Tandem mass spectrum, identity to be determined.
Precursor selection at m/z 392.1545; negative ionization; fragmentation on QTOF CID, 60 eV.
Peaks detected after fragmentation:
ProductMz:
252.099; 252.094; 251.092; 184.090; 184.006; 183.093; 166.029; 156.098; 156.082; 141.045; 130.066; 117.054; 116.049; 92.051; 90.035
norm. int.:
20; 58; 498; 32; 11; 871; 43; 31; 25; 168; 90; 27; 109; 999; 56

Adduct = [M-H]-
Formula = C21H23N5OS
Smiles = O=C(Nc1nc(CN2CCCC2)cs1)c1cc(C2CC2)nn1-c1ccccc1
